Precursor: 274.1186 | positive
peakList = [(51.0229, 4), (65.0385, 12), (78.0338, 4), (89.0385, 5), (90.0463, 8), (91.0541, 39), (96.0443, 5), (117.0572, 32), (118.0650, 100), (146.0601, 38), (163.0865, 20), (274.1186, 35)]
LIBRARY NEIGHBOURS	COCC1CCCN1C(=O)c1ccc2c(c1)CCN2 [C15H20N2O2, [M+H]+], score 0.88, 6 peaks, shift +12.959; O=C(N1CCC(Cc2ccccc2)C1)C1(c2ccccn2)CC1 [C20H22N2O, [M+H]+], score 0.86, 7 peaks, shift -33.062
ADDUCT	[M+H]+
FORMULA	C14H15N3O3
PRECURSOR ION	C14H16N3O3+
FRAGMENTS	163.0865 C9H11N2O+; 146.0601 C9H8NO+; 118.0650 C8H8N+; 117.0572 C8H7N+; 96.0443 C5H6NO+; 91.0541 C7H7+; 90.0463 C7H6+; 89.0385 C7H5+
SMILES	O=C1CCC(NC(=O)C2CCc3cccnc32)C(=O)N1
INSTRUMENT	Orbitrap ID-X, MSn scans merged into one pseudo-MS2
COLLISION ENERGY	merged NCE 20/30/40/60
